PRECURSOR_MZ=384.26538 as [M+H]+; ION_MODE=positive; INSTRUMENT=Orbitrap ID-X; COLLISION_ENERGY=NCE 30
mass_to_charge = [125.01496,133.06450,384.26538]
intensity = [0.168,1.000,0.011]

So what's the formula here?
C23H33N3O2
Looking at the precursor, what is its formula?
C23H34N3O2+
Which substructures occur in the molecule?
tertiary amine, benzene ring, piperidine, piperazine, alkyne
Enter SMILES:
CN1CCN(CC#CCOC2CCN(Cc3ccc4c(c3)CCO4)CC2)CC1
